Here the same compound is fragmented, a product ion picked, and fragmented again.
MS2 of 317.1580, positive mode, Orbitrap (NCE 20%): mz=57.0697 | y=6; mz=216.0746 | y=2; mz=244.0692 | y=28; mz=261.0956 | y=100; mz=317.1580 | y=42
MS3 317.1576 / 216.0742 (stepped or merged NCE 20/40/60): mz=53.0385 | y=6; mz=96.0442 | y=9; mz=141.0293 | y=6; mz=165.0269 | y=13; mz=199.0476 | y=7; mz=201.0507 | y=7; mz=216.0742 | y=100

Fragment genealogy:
C14H20F3N4O+, minus C5H11NO gives C9H9F3N3+
Q: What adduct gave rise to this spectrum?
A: [M+H]+
Q: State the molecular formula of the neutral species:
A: C14H19F3N4O
Q: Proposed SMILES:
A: CC(C)(C)NC(=O)C1CCN(c2nccc(C(F)(F)F)n2)C1
Q: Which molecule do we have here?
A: N-tert-butyl-1-[4-(trifluoromethyl)pyrimidin-2-yl]pyrrolidine-3-carboxamide
